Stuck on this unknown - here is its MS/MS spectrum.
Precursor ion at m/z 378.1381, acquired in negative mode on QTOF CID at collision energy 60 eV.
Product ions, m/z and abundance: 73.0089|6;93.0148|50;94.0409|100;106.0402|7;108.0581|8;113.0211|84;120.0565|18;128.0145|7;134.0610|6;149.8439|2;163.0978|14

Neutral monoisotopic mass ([M+HCOO]-): 378.1381 - 44.9982 = 333.1399 Da
The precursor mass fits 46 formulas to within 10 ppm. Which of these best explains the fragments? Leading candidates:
C16H17F2N5O -0.7 ppm, 99%
C19H16FN5 +2.8 ppm, 99%
C13H18F3N5O2 -4.1 ppm, 97%
C11H20FN7O2S +4.7 ppm, 97%
C16H20FN5S -7.3 ppm, 99%
Equally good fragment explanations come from C16H17F2N5O and C19H16FN5. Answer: C16H17F2N5O, with -0.7 ppm error and RDBE 10.
Top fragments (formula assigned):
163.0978 C8H11N4-, loss of C9H7F2NO3
128.0145 C8H2NO-, loss of C9H16F2N4O2
120.0565 C6H6N3-, loss of C11H12F2N2O3
113.0211 C6H3F2-, loss of C11H15N5O3
106.0402 C5H4N3-, loss of C12H14F2N2O3
94.0409 C4H4N3-, loss of C13H14F2N2O3
93.0148 C6H2F-, loss of C11H16FN5O3
Substructure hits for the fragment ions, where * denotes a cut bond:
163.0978 *N1CCN(c2cccnn2)CC1
113.0211 *c1cc(F)ccc1F
94.0409 *N(*)c1cccnn1
Thus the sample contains N-[(2,5-difluorophenyl)methyl]-4-(pyridazin-3-yl)piperazine-1-carboxamide (C16H17F2N5O), drawn as O=C(NCc1cc(F)ccc1F)N1CCN(c2cccnn2)CC1.
